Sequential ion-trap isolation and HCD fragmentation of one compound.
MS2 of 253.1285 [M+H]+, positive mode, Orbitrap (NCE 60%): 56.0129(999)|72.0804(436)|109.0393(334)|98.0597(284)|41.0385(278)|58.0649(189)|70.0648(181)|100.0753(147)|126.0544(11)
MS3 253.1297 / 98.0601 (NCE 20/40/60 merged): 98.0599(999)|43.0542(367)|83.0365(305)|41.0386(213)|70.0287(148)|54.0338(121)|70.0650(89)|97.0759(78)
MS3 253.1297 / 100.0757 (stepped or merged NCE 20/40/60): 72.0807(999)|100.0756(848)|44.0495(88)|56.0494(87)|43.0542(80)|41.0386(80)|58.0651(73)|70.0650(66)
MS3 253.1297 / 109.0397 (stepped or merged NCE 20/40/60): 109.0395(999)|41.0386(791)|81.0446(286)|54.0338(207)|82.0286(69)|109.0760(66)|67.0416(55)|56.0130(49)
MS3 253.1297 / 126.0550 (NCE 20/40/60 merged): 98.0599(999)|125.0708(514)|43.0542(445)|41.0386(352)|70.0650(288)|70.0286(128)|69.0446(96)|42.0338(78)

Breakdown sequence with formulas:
C11H17N4O3+, minus C6H9N3O2 gives C5H8NO+
C11H17N4O3+, minus C6H7N3O2 gives C5H10NO+
C11H17N4O3+, minus C6H12N2O2 gives C5H5N2O+
C11H17N4O3+, minus C5H9N3O gives C6H8NO2+
Question: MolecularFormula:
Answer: C11H16N4O3
Question: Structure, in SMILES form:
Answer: C1(c2noc(C3CN(C(N)=O)CC(C)O3)n2)CC1
